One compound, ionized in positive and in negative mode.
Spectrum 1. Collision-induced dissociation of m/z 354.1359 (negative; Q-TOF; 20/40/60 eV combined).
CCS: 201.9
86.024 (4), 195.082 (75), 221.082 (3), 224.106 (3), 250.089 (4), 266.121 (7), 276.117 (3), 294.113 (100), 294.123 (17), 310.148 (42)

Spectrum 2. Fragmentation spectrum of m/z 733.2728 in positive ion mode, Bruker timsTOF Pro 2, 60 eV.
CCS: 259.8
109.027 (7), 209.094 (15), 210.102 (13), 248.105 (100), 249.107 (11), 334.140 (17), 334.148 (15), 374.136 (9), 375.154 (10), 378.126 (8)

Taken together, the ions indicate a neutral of 355.1432 from 354.1359 as [M-H]-, 355.1418 from 733.2728 as [2M+Na]+.
1. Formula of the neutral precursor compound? C20H21NO5
2. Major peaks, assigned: from the [M-H]- precursor, 310.148 C19H20NO3-, 294.113 C18H16NO3-, 266.121 C17H16NO2-, 195.082 C14H11O-, 86.024 C3H4NO2-
3. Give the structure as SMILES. COC(C)(C(=O)O)C(=O)NCc1ccc(-c2ccc3c(c2)CCO3)cc1
